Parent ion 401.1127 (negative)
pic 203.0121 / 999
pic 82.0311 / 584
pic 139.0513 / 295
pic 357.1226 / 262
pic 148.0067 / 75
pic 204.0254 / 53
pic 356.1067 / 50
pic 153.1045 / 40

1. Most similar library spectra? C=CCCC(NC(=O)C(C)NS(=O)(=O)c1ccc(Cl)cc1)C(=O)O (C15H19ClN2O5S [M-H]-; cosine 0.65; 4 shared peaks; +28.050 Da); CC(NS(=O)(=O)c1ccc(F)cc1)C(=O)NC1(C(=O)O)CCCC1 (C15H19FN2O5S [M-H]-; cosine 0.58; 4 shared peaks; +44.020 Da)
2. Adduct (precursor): [M+HCOO]-
3. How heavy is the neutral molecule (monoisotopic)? 356.1154
4. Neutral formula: C14H20N4O5S
5. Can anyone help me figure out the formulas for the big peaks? 357.1226 C14H21N4O5S-; 203.0121 C6H7N2O4S-; 153.1045 C8H13N2O-; 139.0513 C6H7N2O2-; 82.0311 C4H4NO-
6. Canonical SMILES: c1(S(=O)(=O)N2CCCC2C(=O)NC2CC2)cn(C)c(=O)n(C)c1=O
7. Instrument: Bruker timsTOF Pro 2
8. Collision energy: stepped 20/40/60 eV
9. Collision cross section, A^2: 183.4
